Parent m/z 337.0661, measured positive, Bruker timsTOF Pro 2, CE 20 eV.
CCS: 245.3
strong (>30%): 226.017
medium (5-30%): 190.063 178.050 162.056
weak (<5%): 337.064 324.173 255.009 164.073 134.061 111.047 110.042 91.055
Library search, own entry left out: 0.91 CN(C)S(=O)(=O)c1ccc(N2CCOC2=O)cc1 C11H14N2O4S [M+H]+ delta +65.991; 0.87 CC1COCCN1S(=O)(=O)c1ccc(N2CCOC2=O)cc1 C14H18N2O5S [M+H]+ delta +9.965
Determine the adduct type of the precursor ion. [M+H]+
Neutral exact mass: 336.0580
Possible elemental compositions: C15H13FN2O4S (+2.4 ppm), C14H16Cl2F2N2O (-5.8 ppm), C17H11F3O4 (-6.3 ppm), C10H8N8O6 (+6.4 ppm), C9H22Cl2N4OS2 (-7.1 ppm); 116 CHNOPSFCl formulas within 10 ppm
Neutral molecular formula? C15H13FN2O4S
Major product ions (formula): 226.017 C9H8NO4S+
Predicted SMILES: O=C1OCCN1c1ccc(S(=O)(=O)Nc2ccccc2F)cc1
